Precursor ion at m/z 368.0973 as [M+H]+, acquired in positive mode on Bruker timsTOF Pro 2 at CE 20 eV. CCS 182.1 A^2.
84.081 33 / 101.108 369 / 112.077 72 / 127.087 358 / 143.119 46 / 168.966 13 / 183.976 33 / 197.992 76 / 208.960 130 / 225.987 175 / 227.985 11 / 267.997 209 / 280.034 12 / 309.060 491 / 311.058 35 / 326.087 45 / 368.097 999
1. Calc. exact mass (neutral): 367.0895
2. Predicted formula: C16H22BrN3O2
3. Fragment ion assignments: 309.060 C14H18BrN2O+, 127.087 C6H11N2O+, 101.108 C5H13N2+
4. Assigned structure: CC(=O)NC(CC(=O)N1CCC(CN)C1)c1ccc(Br)cc1
